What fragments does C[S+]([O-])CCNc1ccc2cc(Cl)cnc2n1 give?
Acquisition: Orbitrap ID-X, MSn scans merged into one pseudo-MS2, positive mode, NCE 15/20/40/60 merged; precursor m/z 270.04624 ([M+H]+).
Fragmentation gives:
126.01040=6 138.01040=4 144.06810=5 152.01329=4 153.02114=5 163.00564=29 [C8H4ClN2+] 169.06345=7 [C10H7N3+] 178.01651=4 [C8H5ClN3+] 179.02408=7 179.03699=40 180.03224=15 [C8H7ClN3+] 181.01623=13 204.03225=61 [C10H7ClN3+] 206.04794=100 [C10H9ClN3+] 252.03555=48 [C11H11ClN3S+] 270.04629=17 [C11H13ClN3OS+].
